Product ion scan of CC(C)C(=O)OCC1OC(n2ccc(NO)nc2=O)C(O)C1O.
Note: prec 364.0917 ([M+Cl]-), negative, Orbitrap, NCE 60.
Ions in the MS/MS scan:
41.0141 228
41.9981 748 CNO-
52.0188 207
67.0297 522 C3H3N2-
81.0328 509 C3H3N3-
87.0446 369 C4H7O2-
108.0325 999
125.0351 355 C5H5N2O2-
126.0303 569 C4H4N3O2-
